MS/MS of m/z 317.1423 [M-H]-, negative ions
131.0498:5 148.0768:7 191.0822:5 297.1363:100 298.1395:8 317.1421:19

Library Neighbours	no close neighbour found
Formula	C16H19FN4O2
Fragments	297.1363 C16H17N4O2-, 148.0768 C9H10NO-, 131.0498 C9H7O-
Neutral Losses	FH (hydrogen fluoride) to 297.1363
Groups	phenol; urea; benzene ring; pyrazole
Smiles	O=C(NCc1cnn(CCF)c1)NC1CCc2c(O)cccc21
Instrument	Bruker timsTOF Pro 2
Collision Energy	20 eV
Ccs	169.2
